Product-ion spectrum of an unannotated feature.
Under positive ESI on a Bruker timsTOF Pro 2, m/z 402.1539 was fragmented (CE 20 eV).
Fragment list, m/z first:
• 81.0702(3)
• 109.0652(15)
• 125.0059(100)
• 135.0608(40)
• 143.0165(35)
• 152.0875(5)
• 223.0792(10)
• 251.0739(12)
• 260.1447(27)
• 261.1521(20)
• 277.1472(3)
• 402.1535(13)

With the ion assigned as [M+H]+, the free molecule has mass 402.1539 - 1.0073 = 401.1466.
formula_candidates=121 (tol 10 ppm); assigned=C22H24FNO3S; error=+1.3 ppm; rdbe=11
Diagnostic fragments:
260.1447 C16H19FNO+, loss of C6H6O2S
143.0165 C6H7O2S+, loss of C16H18FNO
135.0608 C9H8F+, loss of C13H17NO3S
125.0059 C6H5OS+, loss of C16H20FNO2
109.0652 C7H9O+, loss of C15H16FNO2S
Substructures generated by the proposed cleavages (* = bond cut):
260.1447 *C1(C(=O)NC2CC2c2cccc(F)c2)CCCCC1
143.0165 *S(=O)(=O)c1ccccc1
135.0608 *C1CC1c1cccc(F)c1
109.0652 *C(=O)C1(*)CCCCC1
The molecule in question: 1-(benzenesulfonyl)-N-[(1R,2S)-2-(3-fluorophenyl)cyclopropyl]cyclohexane-1-carboxamide (C22H24FNO3S), SMILES C1(c2cccc(F)c2)CC1NC(=O)C1(S(=O)(=O)c2ccccc2)CCCCC1.
